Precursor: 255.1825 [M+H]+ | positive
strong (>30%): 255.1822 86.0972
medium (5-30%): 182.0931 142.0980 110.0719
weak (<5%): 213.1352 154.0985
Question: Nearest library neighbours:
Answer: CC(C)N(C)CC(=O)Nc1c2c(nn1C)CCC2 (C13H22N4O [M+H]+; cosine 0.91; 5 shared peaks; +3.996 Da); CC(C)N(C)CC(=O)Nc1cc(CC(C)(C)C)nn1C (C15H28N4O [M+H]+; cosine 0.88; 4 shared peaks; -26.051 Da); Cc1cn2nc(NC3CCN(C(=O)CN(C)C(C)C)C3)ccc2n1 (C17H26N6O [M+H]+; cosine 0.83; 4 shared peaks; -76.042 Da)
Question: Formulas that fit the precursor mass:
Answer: C9H23FN4O3 (-0.8 ppm), C12H22N4O2 (+3.7 ppm), C7H23ClN8 (+7.1 ppm)
Question: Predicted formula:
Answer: C12H22N4O2
Question: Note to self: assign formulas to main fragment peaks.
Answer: 213.1352 C9H17N4O2+, 182.0931 C8H12N3O2+, 142.0980 C6H12N3O+, 110.0719 C5H8N3+, 86.0972 C5H12N+
Question: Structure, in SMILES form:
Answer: COCCn1ccc(NC(=O)CN(C)C(C)C)n1
Question: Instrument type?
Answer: Bruker timsTOF Pro 2
Question: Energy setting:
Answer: stepped 20/40/60 eV
